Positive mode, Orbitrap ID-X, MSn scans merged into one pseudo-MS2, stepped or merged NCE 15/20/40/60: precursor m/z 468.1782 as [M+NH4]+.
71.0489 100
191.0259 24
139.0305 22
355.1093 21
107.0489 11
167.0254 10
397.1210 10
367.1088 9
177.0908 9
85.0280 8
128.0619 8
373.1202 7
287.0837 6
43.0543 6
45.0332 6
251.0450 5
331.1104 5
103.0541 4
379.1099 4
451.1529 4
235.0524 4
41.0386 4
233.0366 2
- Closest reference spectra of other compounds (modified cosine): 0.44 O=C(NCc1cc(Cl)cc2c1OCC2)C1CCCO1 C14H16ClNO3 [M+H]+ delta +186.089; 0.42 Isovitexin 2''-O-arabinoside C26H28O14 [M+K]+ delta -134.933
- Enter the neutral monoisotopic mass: 450.1445
- Which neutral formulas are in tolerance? C23H27ClO7 (-0.3 ppm), C23H31O3PS2 (-1.9 ppm), C18H36Cl2O4S2 (+2.6 ppm), C11H25Cl2FN10O4 (+5.0 ppm); 136 CHNOPSFCl formulas within 5 ppm
- State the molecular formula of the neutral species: C23H27ClO7
- Compound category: Carbohydrates and carbohydrate conjugates
- Putative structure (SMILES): c1c(C2OC(CO)C(O)C(O)C2O)ccc(Cl)c1Cc1ccc(OC2CCOC2)cc1
- Common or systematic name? Empagliflozin
